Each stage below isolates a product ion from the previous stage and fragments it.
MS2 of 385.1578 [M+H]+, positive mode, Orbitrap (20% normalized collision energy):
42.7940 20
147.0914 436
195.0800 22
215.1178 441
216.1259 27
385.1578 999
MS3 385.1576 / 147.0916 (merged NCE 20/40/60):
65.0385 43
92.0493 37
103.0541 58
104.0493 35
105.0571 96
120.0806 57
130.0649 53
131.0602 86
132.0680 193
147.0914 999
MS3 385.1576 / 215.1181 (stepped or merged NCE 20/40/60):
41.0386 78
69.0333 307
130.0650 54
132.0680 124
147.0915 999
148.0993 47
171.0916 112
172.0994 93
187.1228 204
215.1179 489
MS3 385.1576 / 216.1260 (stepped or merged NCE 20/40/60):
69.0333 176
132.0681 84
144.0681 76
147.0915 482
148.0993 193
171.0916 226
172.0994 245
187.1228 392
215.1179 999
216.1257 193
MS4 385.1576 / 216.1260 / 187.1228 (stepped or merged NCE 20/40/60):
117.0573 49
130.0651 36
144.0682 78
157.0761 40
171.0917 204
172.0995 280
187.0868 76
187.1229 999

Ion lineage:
C21H25N2O3S+, minus C12H14O3S gives C9H11N2+
C21H25N2O3S+, minus C8H10O2S gives C13H15N2O+
C21H25N2O3S+, minus C8H9O2S gives C13H16N2O+, minus CHO gives C12H15N2+
1. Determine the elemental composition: C21H24N2O3S
2. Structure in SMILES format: Cc1ccc(S(=O)(=O)Nc2ccc3c(c2)CCCN3C(=O)C2CC2)cc1C
